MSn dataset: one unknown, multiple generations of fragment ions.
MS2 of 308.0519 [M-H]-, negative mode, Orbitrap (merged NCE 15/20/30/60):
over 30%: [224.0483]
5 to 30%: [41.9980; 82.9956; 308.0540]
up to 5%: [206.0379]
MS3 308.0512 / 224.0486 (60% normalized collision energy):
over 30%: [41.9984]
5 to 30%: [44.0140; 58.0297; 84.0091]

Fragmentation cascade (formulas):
C15H15ClNO2S-, minus C4H4S gives C11H11ClNO2-
Deduce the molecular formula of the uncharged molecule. C15H16ClNO2S
Which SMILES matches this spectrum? O=C(CCc1cccc(Cl)c1)NCC(O)c1cccs1
